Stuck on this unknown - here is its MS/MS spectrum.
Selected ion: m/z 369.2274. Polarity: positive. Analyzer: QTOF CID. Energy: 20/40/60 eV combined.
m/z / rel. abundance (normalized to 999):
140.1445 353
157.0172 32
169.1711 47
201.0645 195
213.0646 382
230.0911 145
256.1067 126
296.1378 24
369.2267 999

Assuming [M+H]+, subtracting the adduct gives 369.2274 - 1.0073 = 368.2201 Da for the neutral.
Tolerance 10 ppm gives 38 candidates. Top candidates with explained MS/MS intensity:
C14H33FN6S2 +2.5 ppm, 98%
C19H27F3N4 +3.6 ppm, 98%
C17H24N10 +4.3 ppm, 98%
C16H28N6O4 +7.9 ppm, 98%
Candidates C19H27F3N4 and C17H24N10 explain the spectrum equally; C19H27F3N4 is correct (+3.6 ppm, RDBE 7).
Peak-by-peak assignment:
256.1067 C12H13F3N3+, loss of C7H15N
230.0911 C10H11F3N3+, loss of C9H17N
213.0646 C10H8F3N2+, loss of C9H20N2
201.0645 C9H8F3N2+, loss of C10H20N2
169.1711 C10H21N2+, loss of C9H7F3N2
140.1445 C9H18N+, loss of C10H10F3N3
Structural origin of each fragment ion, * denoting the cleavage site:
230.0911 *NCc1nc2cc(C(F)(F)F)ccc2n1C
213.0646 *Cc1nc2cc(C(F)(F)F)ccc2n1C
201.0645 *c1nc2cc(C(F)(F)F)ccc2n1C
169.1711 *CNC1CC(C)(C)NC(C)(C)C1
Everything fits c1(C(F)(F)F)ccc2c(c1)nc(CNC1CC(C)(C)NC(C)(C)C1)n2C, a C19H27F3N4 molecule.
